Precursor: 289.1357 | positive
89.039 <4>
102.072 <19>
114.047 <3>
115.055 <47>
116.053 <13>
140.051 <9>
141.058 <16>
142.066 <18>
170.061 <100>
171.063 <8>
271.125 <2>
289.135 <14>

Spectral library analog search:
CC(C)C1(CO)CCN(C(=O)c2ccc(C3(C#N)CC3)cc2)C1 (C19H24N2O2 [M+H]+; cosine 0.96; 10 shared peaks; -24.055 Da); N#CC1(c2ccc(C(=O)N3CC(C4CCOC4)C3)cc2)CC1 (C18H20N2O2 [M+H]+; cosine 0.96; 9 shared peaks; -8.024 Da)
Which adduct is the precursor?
[M+H]+
Neutral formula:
C16H17FN2O2
Which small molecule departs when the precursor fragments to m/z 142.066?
C6H10FNO2
Write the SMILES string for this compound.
N1(C(=O)c2ccc(C3(C#N)CC3)cc2)CC(F)CC1CO
Molecule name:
1-{4-[(2S,4S)-4-fluoro-2-(hydroxymethyl)pyrrolidine-1-carbonyl]phenyl}cyclopropane-1-carbonitrile
Which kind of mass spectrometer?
Bruker timsTOF Pro 2
Which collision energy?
20/40/60 eV combined
CCS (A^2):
173.8
